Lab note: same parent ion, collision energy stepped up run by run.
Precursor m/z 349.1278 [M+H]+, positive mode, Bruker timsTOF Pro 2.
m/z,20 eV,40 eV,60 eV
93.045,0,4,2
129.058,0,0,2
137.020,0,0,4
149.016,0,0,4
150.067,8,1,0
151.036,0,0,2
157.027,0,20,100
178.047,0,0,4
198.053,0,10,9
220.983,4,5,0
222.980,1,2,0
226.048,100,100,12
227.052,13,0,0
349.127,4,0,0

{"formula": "C17H15F3N4O", "name": "N,1-dimethyl-N-[(pyrazin-2-yl)methyl]-5-(trifluoromethyl)-1H-indole-2-carboxamide", "smiles": "CN(Cc1cnccn1)C(=O)c1cc2cc(C(F)(F)F)ccc2n1C"}
